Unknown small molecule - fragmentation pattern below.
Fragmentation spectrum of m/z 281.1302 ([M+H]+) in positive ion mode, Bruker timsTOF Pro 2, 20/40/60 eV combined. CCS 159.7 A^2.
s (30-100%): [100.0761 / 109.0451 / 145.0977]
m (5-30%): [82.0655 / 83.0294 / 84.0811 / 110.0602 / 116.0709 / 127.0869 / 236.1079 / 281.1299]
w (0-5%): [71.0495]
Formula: C14H17FN2O3
Smiles: NC(=O)C1(O)CCCN(C(=O)Cc2cccc(F)c2)C1
